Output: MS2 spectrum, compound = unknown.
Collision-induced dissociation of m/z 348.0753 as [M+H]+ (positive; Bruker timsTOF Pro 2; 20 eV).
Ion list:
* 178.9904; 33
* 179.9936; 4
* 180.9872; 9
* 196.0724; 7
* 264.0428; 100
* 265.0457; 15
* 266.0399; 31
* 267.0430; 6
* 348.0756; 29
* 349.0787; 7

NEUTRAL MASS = 347.0673
PRECURSOR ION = C16H15ClN3O4+
FRAGMENTS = 264.0428 C13H11ClNO3+; 196.0724 C8H10N3O3+; 178.9904 C9H4ClO2+
FORMULA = C16H14ClN3O4
RDBE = 11
GROUPS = amide; alcohol; benzene ring; pyrrolidine; furan; aryl chloride
SMILES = Cc1noc(C2CC(O)CN2C(=O)c2cc3cc(Cl)ccc3o2)n1
